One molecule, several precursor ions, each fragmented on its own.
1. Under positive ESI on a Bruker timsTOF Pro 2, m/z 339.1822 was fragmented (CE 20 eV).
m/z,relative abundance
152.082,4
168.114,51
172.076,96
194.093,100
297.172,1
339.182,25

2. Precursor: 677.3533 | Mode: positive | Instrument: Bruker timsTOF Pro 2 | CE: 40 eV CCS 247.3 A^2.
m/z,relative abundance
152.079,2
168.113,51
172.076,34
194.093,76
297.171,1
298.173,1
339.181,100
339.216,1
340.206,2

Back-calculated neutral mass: 338.1749 from 339.1822 as [M+H]+, 338.1730 from 677.3533 as [2M+H]+.
Q: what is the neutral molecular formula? C19H22N4O2. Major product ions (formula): from the [M+H]+ precursor, 194.093 C9H12N3O2+; 172.076 C11H10NO+; 168.114 C8H14N3O+; 152.082 C7H10N3O+. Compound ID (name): 4,6-dimethyl-2-[3-(5-methyl-1,2,4-oxadiazol-3-yl)piperidine-1-carbonyl]-1H-indole. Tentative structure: Cc1cc(C)c2cc(C(=O)N3CCCC(c4noc(C)n4)C3)[nH]c2c1.
